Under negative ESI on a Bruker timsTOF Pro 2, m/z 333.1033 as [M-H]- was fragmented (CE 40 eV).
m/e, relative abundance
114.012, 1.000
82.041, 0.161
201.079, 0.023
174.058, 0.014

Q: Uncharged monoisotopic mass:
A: 334.1100
Q: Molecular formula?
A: C15H18N4O3S
Q: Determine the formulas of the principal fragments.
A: 114.012 C3H4N3S-; 82.041 C3H4N3-
Q: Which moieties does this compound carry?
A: amide, thioether, benzene ring
Q: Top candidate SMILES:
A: n1ncn(C)c1SC(C)C(=O)Nc1ccc2c(c1)OCCCO2
